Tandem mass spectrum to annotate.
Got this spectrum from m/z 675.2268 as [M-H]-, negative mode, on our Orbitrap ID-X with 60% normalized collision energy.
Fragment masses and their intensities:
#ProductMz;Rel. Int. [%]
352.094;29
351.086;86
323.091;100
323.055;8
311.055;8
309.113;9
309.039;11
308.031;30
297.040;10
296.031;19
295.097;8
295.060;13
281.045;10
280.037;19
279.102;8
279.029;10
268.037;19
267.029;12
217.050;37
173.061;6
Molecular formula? C33H40O15. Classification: Phenylpropanoids and polyketides > Flavonoids > Flavonoid glycosides. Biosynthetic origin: Shikimates and Phenylpropanoids > Flavonoids > Flavonols. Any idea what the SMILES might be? COc1ccc(-c2oc3c(CC=C(C)C)c(O)cc(O)c3c(=O)c2OC2OC(C)C(O)C(O)C2OC2OC(CO)C(O)C(O)C2O)cc1. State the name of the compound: Sagittatoside A.
